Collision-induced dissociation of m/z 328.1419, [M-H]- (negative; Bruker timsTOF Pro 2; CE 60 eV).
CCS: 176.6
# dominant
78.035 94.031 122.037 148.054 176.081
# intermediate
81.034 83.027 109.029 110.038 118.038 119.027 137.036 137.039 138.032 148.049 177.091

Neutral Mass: 329.1488
Candidate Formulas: C16H19N5O3 (+1.2 ppm), C16H19F4N3 (-7.1 ppm), C10H24ClN5O5 (+7.8 ppm), C14H18F3N5O (+8.6 ppm), C14H29Cl2NO3 (-9.9 ppm); 41 CHNOPSFCl formulas within 10 ppm
Formula: C16H19N5O3
Fragments: 148.054 C7H6N3O-, 122.037 C5H4N3O-, 94.031 C5H4NO-, 81.034 C5H5O-, 78.035 C5H4N-
Groups: amide, methoxy, pyridine, piperidine
Smiles: COc1ncccc1C(=O)NC1CCCN(c2ncc[nH]c2=O)C1
Name: 2-methoxy-N-[1-(3-oxo-3,4-dihydropyrazin-2-yl)piperidin-3-yl]pyridine-3-carboxamide
